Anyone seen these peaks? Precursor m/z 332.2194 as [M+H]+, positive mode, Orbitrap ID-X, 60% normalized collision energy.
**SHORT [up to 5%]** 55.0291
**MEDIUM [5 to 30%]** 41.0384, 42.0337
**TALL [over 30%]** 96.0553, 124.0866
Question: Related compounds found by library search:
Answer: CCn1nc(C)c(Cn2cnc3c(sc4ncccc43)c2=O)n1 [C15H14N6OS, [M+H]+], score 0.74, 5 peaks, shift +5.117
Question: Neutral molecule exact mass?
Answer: 331.2121
Question: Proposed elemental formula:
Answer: C16H25N7O
Question: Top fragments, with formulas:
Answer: 124.0866 C6H10N3+, 96.0553 C4H6N3+, 42.0337 C2H4N+
Question: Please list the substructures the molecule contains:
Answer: secondary amine
Question: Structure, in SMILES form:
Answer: CCn1nc(C)c(CNCC2CCC(c3nc(C4CC4)n[nH]3)O2)n1
